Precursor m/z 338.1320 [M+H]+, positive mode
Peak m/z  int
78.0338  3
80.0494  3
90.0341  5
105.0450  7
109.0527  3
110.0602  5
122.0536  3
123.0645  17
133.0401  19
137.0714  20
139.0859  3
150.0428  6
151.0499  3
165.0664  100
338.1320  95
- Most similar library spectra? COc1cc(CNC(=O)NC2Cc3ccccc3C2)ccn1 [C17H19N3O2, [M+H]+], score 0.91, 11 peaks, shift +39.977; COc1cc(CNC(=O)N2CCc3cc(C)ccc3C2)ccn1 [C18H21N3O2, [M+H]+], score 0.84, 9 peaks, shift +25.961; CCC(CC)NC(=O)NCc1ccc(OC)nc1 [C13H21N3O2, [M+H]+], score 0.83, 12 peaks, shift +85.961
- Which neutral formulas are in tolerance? C19H19N3OS (-0.5 ppm), C16H17F2N3O3 (+2.7 ppm), C11H20FN5O4S (+8.1 ppm); 59 CHNOPSFCl formulas within 10 ppm
- Give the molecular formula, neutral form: C16H17F2N3O3
- For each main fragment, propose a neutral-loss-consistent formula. 150.0428 C7H6N2O2+; 137.0714 C7H9N2O+; 133.0401 C7H5N2O+; 105.0450 C6H5N2+; 90.0341 C6H4N+
- Putative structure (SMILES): COc1cc(CNC(=O)NCCOc2ccc(F)c(F)c2)ccn1
- Instrument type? Bruker timsTOF Pro 2
- Which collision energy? 20/40/60 eV combined
- CCS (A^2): 168.6
